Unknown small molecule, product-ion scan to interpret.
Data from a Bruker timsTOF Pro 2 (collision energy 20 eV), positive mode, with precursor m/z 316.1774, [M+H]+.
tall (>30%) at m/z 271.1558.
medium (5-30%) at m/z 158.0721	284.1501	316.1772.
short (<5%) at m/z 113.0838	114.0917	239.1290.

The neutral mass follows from [M+H]+ as 316.1774 - 1.0073 = 315.1701 Da.
We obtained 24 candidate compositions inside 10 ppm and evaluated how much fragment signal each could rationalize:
C13H22FN5O3 -1.7 ppm, 100%
C16H21N5O2 +1.9 ppm, 100%
C14H26N3O3P -3.3 ppm, 82%
C15H25NO6 +6.1 ppm, 82%
Fragment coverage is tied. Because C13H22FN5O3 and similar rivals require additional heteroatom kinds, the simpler C16H21N5O2 is chosen (+1.9 ppm; RDBE 9).
Main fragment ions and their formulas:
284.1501 C15H18N5O+, loss of methanol (CH4O)
271.1558 C15H19N4O+, loss of formamide (or NH3 + CO) (CH3NO)
158.0721 C9H8N3+, loss of C7H14N2O2
Best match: 2-(methoxymethyl)-1-[(2-phenyl-2H-1,2,3-triazol-4-yl)methyl]pyrrolidine-2-carboxamide (C16H21N5O2), SMILES COCC1(C(N)=O)CCCN1Cc1cnn(-c2ccccc2)n1
